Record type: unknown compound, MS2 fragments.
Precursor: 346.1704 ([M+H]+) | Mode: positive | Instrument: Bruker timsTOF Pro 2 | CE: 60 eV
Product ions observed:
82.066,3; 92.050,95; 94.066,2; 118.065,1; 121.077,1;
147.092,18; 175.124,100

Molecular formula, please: C17H23N5OS
Output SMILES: s1c(NC(=O)C2CCCCN2Cc2ccncc2)nnc1C(C)C
